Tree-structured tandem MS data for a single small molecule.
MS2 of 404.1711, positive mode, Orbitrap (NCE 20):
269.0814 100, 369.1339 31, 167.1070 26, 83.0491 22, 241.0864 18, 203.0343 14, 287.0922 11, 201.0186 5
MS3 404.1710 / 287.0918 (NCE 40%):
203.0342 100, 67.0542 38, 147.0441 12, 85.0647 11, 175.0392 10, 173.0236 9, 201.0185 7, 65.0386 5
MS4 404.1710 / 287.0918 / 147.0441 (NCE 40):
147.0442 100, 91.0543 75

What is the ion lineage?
C21H26NO7+, minus C5H11NO2 gives C16H15O5+, minus C7H8O3 gives C9H7O2+
ADDUCT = [M+NH4]+
FORMULA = C21H22O7
CLASS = Coumarins and derivatives / Furanocoumarins
SMILES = CC=C(C)C(=O)OC(COc1c2occc2cc2ccc(=O)oc12)C(C)(C)O
NAME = Tomasin
